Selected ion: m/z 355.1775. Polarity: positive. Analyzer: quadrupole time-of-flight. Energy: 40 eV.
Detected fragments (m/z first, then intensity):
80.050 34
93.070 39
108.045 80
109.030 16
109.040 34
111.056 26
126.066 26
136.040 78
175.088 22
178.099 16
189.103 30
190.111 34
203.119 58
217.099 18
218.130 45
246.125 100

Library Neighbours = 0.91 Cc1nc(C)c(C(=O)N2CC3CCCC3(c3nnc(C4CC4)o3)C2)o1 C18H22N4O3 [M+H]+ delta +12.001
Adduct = [M+H]+
Candidate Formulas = C18H27ClN2O3 (-2.2 ppm), C19H22N4O3 (+2.9 ppm), C15H28ClFN2O4 (-5.5 ppm), C17H21F3N4O (+9.8 ppm); 52 CHNOPSFCl formulas within 10 ppm
Formula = C19H22N4O3
Fragments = 246.125 C13H16N3O2+, 218.130 C12H16N3O+, 203.119 C12H15N2O+, 136.040 C7H6NO2+, 109.040 C5H5N2O+, 108.045 C6H6NO+, 93.070 C7H9+, 80.050 C5H6N+
Smiles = C1CC1c1nnc(C23CCCC2CN(C(=O)c2ocnc2C2CC2)C3)o1
